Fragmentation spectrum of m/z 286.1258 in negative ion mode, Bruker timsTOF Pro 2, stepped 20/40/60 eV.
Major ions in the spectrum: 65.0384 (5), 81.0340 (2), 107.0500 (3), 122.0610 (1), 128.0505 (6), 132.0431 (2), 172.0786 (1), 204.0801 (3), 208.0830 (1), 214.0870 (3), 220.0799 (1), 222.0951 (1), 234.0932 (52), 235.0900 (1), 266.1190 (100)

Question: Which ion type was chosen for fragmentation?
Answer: [M-H]-
Question: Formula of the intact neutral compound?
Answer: C14H19F2NO3
Question: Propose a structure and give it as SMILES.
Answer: COCC(NC(=O)C1CCC(F)(F)C1)c1ccc(C)o1
